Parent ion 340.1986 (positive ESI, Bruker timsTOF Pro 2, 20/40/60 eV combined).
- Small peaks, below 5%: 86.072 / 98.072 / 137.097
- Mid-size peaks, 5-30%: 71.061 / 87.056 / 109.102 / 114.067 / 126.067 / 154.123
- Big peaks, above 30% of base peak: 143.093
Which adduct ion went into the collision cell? [M+H]+
Formulas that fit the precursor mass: C15H25N5O4 (+2.0 ppm), C13H30N3O5P (-2.9 ppm), C14H30ClN3O4 (-3.4 ppm), C12H29N5O4S (-8.0 ppm), C13H24F3N5O2 (+9.2 ppm); 26 CHNOPSFCl formulas within 10 ppm
Candidate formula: C15H25N5O4
Any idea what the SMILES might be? CC(NC(=O)NCc1nc(N(C)C)no1)C1CC(C(=O)O)C1(C)C
